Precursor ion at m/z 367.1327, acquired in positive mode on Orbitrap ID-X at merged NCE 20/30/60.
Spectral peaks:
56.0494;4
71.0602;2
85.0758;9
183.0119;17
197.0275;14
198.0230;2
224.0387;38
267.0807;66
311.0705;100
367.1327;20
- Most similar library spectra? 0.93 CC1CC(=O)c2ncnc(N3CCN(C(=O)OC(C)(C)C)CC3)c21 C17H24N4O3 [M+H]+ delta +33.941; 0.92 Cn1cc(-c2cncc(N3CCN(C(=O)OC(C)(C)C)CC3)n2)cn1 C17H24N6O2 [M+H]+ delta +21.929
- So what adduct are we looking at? [M+H]+
- Possible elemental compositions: C16H28FO2PS2 (+0.5 ppm), C17H20ClFN4O2 (-1.3 ppm), C14H26ClF3O3S (+3.0 ppm), C15H27O6PS (-3.2 ppm); 56 CHNOPSFCl formulas within 5 ppm
- Formula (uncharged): C17H20ClFN4O2
- Label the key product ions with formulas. 311.0705 C13H13ClFN4O2+, 267.0807 C12H13ClFN4+, 224.0387 C10H8ClFN3+
- Which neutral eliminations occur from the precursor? C4H8 (butene) to 311.0705; C5H8O2 (a Boc group, as isobutene + CO2) to 267.0807
- Detected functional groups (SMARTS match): carbamate, benzene ring, piperazine, pyrimidine, aryl fluoride, aryl chloride
- Annotation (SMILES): CC(C)(C)OC(=O)N1CCN(c2ncnc3c(F)cc(Cl)cc23)CC1
